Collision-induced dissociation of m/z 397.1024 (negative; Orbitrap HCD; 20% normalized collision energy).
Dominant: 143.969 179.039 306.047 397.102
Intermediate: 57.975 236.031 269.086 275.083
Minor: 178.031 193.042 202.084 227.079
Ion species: [M-H]-. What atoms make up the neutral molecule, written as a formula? C17H18N8S2. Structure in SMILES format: Cc1cc(C)n2nc(SCc3nnc(SCc4ccccc4)n3N)nc2n1.
